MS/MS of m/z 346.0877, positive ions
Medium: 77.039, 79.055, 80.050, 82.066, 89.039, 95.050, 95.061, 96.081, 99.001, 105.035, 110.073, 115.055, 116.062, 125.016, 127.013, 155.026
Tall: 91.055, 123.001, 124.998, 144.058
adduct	[M+H]+
formula	C15H20ClNO4S
diagnostic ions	125.016 = chlorobenzyl; 91.055 = benzyl/tropylium; 77.039 = phenyl
smiles	COCc1cc(Cl)cc(S(=O)(=O)N2CCC3(CCOC3)C2)c1
instrument	Bruker timsTOF Pro 2
collision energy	60 eV
ccs	178.6
